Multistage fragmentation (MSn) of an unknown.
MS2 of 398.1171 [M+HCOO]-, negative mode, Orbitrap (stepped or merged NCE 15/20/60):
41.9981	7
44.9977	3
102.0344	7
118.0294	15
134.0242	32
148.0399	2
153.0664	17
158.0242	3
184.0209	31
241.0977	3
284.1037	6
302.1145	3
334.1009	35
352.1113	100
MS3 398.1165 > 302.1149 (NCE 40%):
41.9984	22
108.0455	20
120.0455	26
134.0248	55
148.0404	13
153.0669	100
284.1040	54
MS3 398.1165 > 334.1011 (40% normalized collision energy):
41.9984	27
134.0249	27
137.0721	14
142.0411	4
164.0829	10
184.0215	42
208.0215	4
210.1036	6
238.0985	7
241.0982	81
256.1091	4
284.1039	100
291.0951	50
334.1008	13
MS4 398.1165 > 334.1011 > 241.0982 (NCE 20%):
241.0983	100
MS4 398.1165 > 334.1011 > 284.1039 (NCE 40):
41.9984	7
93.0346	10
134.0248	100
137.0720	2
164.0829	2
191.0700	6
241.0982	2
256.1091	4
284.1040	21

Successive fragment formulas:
C17H18F2N3O6- -(C2H2F2O2)-> C15H16N3O4-
C17H18F2N3O6- -(CH4O3)-> C16H14F2N3O3- -(C2HF2NO)-> C14H13N2O2-
C17H18F2N3O6- -(CH4O3)-> C16H14F2N3O3- -(CF2)-> C15H14N3O3-
{"formula": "C16H17F2N3O4", "smiles": "NC(=O)C1(NC(=O)CN2C(=O)C(F)(F)Oc3ccccc32)CCCC1"}
